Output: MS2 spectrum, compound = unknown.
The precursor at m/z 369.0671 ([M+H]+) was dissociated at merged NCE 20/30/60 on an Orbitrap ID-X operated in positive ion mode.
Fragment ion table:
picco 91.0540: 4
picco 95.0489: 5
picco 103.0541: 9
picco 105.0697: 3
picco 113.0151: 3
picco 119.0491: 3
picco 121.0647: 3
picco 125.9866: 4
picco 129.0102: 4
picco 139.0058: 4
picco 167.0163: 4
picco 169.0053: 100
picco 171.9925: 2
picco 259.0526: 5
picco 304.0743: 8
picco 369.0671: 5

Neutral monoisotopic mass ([M+H]+): 369.0671 - 1.0073 = 368.0598 Da
Formula: C16H17ClN2O4S, +0.2 ppm, RDBE 9 (one of 89 candidates at 5 ppm).
Fragment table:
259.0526 C15H12ClO2+, loss of CH6N2O2S
169.0053 C8H6ClO2+, loss of C8H12N2O2S
129.0102 C6H6ClO+, loss of C10H12N2O3S
125.9866 C6H3ClO+, loss of C10H15N2O3S
103.0541 C8H7+, loss of C8H11ClN2O4S
Fragment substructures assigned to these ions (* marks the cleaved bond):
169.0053 *C(=O)c1cc(Cl)ccc1OC
129.0102 *Oc1ccc(Cl)cc1*
125.9866 *Oc1ccc(Cl)cc1*
103.0541 *CCc1ccc(*)cc1
The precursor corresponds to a C16H17ClN2O4S species with structure COc1ccc(Cl)cc1C(=O)NCCc1ccc(S(N)(=O)=O)cc1.
What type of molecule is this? Benzene and substituted derivatives / Benzenesulfonamides
